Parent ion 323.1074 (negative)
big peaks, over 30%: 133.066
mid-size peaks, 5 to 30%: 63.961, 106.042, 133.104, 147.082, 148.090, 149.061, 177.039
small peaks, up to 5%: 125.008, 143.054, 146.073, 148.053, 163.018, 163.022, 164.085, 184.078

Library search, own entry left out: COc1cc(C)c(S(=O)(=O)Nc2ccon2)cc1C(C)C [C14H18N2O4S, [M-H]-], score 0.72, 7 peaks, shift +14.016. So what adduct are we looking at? [M-H]-. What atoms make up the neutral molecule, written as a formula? C15H20N2O4S. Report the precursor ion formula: C15H19N2O4S-. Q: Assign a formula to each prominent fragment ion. 177.039 C10H9OS-, 148.090 C10H12O-, 63.961 O2S-. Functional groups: methoxy; sulfonamide; benzene ring. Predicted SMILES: COc1cc(C(C)C)c(S(=O)(=O)Nc2nocc2C)cc1C. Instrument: Bruker timsTOF Pro 2. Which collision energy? 60 eV. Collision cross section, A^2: 177.3.
